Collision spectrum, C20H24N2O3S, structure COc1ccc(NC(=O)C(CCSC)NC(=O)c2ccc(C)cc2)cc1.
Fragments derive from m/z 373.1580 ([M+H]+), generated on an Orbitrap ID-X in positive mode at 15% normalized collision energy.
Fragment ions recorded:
119.0495 17 C8H7O+
174.0915 35 C11H12NO+
222.0948 80 C12H16NOS+
250.0896 100 C13H16NO2S+
